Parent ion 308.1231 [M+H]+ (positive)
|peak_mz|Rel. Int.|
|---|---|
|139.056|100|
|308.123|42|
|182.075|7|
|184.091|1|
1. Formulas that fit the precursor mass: C15H18FN3OS (+1.2 ppm), C14H17N3O5 (-3.2 ppm), C13H23FNO2PS (-4.2 ppm), C9H20F3N3O3S (-6.3 ppm); 38 CHNOPSFCl formulas within 10 ppm
2. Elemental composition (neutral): C15H18FN3OS
3. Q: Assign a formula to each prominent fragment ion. 182.075 C8H12N3S+; 139.056 C8H8FO+
4. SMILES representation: COc1ccc(CSc2nnc3n2CCCCC3)cc1F
5. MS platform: Bruker timsTOF Pro 2
6. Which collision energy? 20 eV
7. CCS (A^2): 169.5
